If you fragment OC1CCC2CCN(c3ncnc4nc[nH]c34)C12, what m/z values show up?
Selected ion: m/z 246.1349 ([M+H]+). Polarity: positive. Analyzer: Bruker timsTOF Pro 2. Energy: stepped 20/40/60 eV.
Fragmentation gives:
246.135 100 C12H16N5O+
228.125 28 C12H14N5+
200.094 21 C10H10N5+
187.085 5
186.078 9 C9H8N5+
160.064 5
148.062 16 C6H6N5+
136.062 14 C5H6N5+
121.051 4 C5H5N4+
119.036 15 C5H3N4+
91.055 3 C7H7+
77.039 4 C6H5+
Collision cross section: 151.7
